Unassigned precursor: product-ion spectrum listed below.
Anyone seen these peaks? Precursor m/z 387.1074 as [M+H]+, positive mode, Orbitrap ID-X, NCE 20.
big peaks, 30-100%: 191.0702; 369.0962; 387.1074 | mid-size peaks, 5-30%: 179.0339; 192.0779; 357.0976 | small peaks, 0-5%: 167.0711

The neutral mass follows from [M+H]+ as 387.1074 - 1.0073 = 386.1001 Da.
Of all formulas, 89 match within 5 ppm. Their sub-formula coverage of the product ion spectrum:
C20H18O8 -0.1 ppm, 98%
C18H20F2O5S +0.4 ppm, 100%
C13H18N6O6S -1.9 ppm, 100%
Equal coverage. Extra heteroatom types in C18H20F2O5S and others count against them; C20H18O8 stands (-0.1 ppm, RDBE 12).
With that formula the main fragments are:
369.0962 C20H17O7+, loss of water (H2O)
357.0976 C19H17O7+, loss of formaldehyde (CH2O)
192.0779 C11H12O3+, loss of C9H7O5
191.0702 C11H11O3+, loss of C9H8O5
179.0339 C9H7O4+, loss of C11H12O4
What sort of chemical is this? Coumarinolignans
Taken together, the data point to Moluccanin (C20H18O8; COc1cc(C2Oc3cc4oc(=O)ccc4cc3OC2CO)cc(OC)c1O).
